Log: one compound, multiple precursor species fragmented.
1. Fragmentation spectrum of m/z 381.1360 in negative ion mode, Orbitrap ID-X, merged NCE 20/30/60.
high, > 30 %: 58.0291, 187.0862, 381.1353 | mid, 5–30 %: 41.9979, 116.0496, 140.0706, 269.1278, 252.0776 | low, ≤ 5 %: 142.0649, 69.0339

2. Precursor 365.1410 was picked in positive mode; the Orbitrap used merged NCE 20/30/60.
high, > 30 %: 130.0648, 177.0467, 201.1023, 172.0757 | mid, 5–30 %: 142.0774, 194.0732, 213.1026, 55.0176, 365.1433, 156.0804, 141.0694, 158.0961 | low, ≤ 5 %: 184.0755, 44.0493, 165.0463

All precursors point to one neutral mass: 382.1433 from 381.1360 as [M-H]-; 382.1443 from 365.1410 as [M+H-H2O]+.
Q: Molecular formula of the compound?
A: C22H23ClN2O2
Q: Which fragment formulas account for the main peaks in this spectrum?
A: from the [M-H]- precursor, 187.0862 C11H11N2O-; 140.0706 C7H10NO2-; 116.0496 C8H6N-; 58.0291 C2H4NO-; 41.9979 CNO-
Q: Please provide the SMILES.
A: O=C(CCc1c[nH]c2ccccc12)N1CCC(O)(c2ccc(Cl)cc2)CC1
